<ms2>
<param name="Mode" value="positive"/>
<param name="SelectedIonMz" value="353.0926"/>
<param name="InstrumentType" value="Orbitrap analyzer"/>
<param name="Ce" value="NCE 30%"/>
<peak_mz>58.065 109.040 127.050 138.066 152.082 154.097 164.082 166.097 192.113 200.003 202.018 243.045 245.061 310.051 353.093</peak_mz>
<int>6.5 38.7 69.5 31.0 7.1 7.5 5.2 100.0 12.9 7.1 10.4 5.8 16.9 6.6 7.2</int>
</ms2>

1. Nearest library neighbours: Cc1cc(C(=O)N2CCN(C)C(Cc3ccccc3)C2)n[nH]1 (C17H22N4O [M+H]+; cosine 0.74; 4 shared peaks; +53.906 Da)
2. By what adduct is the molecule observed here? [M+H]+
3. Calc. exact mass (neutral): 352.0858
4. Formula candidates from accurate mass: C9H11F3N8O4 (-0.6 ppm), C16H18Cl2N4O (-1.3 ppm), C14H22ClO6P (+3.0 ppm), C13H18ClFN2O6 (+4.5 ppm); 63 CHNOPSFCl formulas within 5 ppm
5. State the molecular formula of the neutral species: C16H18Cl2N4O
6. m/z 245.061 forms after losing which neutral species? C5H4N2O
7. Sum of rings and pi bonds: 9
8. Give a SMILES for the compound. [nH]1nc(C(=O)N2CCCN(c3ccc(Cl)c(Cl)c3)CC2)cc1C
